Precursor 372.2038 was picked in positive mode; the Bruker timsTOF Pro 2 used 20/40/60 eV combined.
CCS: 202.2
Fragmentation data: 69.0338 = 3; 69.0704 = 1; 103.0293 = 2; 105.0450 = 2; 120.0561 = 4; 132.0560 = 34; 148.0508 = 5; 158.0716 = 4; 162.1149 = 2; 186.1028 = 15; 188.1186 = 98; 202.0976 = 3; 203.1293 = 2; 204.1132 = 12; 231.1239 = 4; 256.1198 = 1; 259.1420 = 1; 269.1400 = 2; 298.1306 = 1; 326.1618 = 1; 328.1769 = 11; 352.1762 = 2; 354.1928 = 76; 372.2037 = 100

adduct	[M+H]+
formula	C19H25N5O3
groups	amide, alcohol, aniline nitrogen, pyridine, piperidine
smiles	C(NC(=O)C1CC1)(c1nc(-c2ccnc(N3CCCCC3)c2)no1)C(C)O
